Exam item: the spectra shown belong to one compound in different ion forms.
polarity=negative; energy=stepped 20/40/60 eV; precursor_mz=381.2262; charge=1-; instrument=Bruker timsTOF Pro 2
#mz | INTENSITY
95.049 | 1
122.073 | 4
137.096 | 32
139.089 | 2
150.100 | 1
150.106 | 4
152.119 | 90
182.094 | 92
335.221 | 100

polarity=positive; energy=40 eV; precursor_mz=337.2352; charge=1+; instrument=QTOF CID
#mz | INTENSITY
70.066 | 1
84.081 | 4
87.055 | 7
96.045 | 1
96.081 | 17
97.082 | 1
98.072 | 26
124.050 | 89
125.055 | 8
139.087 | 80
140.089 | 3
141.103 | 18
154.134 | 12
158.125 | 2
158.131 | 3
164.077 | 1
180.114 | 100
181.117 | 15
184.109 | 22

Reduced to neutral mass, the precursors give 336.2280 from 381.2262 as [M+HCOO]-, 336.2279 from 337.2352 as [M+H]+.
Proposed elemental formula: C16H28N6O2
Main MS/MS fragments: from the [M+H]+ precursor, 184.109 C8H14N3O2+, 180.114 C9H14N3O+, 139.087 C7H11N2O+, 124.050 C5H6N3O+, 98.072 C4H8N3+
Identify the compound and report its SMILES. Cn1nc(C(C)(C)C)cc1NC(=O)NC1CCN(CC(N)=O)CC1
